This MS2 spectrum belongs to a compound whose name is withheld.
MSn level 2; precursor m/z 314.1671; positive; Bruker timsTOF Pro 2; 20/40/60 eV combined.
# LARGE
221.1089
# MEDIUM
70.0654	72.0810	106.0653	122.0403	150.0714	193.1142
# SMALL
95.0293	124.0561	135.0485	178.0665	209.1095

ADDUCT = [M+H]+
PRECURSOR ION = C18H21FN3O+
FORMULA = C18H20FN3O
GROUPS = lactam, tertiary amine, benzene ring, pyridine, aryl fluoride
SMILES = CN(CCc1ccncc1)C1CCN(c2ccccc2F)C1=O
